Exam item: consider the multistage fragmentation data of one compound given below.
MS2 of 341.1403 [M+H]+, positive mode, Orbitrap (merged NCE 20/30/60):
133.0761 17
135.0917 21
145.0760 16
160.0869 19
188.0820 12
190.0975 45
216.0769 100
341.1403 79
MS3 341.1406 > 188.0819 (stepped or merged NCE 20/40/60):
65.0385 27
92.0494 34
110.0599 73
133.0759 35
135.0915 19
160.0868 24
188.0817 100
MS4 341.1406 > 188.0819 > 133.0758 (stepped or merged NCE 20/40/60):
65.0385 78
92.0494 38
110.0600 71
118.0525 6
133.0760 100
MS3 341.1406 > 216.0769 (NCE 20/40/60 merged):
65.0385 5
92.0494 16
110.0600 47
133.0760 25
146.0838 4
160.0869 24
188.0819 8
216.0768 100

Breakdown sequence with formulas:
C18H18FN4O2+ -(C8H8FNO)-> C10H10N3O+ -(C2HNO)-> C8H9N2+
C18H18FN4O2+ -(C7H8FN)-> C11H10N3O2+
Give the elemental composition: C18H17FN4O2
Connectivity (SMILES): c1cc(C)cc2nc(C)c(NC(=O)Nc3ccc(C)c(F)c3)c(=O)n12
